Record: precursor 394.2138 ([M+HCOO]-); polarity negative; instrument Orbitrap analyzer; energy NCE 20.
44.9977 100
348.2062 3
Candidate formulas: C22H27N3O (+0.5 ppm), C17H27F4N3 (+4.3 ppm), C15H24FN9 (+4.9 ppm); 12 CHNOPSFCl formulas within 5 ppm. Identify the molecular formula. C22H27N3O. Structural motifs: amide; secondary amine; benzene ring; pyridine; piperidine; pyrrolidine. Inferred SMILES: C1(CC(=O)NC(C)c2ccc(-c3ccncc3)cc2)CC2CCC(C1)N2.
